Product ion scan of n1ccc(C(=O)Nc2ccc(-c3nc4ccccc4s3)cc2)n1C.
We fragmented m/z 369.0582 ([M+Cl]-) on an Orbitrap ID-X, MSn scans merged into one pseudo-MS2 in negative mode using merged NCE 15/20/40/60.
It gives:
-----
[41.9982, 4]
[54.0347, 35]
[81.0457, 32]
[225.0488, 4]
[251.0283, 10]
[333.0815, 100]
-----
